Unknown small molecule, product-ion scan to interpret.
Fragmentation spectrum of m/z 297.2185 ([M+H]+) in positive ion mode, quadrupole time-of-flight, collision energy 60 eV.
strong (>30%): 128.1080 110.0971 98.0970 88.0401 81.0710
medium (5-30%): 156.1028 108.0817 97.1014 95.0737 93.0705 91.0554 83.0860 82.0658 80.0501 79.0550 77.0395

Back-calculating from [M+H]+, 297.2185 - 1.0073 yields a neutral mass of 296.2112 Da.
Exam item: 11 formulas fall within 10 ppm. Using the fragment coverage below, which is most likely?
C16H28N2O3 +4.2 ppm, 100%
C14H25FN6 -4.2 ppm, 65%
C10H29N6O2P +7.6 ppm, 45%
C9H25FN8O2 +9.4 ppm, 45%
Peak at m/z 128.1080: consistent with C7H14NO+ from C16H28N2O3, impossible for C14H25FN6.
Chosen: C16H28N2O3. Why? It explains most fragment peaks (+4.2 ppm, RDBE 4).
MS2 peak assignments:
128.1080 C7H14NO+, loss of C9H15NO2
110.0971 C7H12N+, loss of C9H17NO3
98.0970 C6H12N+, loss of C10H17NO3
88.0401 C3H6NO2+, loss of C13H23NO
81.0710 C6H9+, loss of C10H20N2O3
These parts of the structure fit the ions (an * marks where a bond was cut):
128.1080 *C(=O)C1CCCC(C)N1*
110.0971 *NCC1CCCCC1
98.0970 *C1CCCC(C)N1*
81.0710 *C1CCCCC1
Structure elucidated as CC1CCCC(C(=O)O)N1CC(=O)NCC1CCCCC1; its formula is C16H28N2O3.
